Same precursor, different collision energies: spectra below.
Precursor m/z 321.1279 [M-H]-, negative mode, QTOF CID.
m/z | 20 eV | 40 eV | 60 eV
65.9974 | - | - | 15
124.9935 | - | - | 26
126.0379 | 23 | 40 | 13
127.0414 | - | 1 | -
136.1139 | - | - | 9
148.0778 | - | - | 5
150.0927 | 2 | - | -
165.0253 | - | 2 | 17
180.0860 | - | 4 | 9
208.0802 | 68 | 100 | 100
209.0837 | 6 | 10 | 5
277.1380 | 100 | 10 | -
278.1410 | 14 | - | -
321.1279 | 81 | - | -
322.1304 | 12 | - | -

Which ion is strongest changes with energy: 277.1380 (C15H21N2OS-) at the low end, 208.0802 (C11H14NOS-) at the high end.
- Key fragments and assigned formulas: 277.1380 C15H21N2OS-, 208.0802 C11H14NOS-, 165.0253 C8H7NOS-, 126.0379 C6H8NS-, 124.9935 C5H3NOS-, 65.9974 C3NO-
- Deduce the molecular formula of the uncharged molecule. C16H22N2O3S
- Please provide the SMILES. CCCc1ncc(C(=O)N2C(C(=O)O)CC3CCCCC32)s1
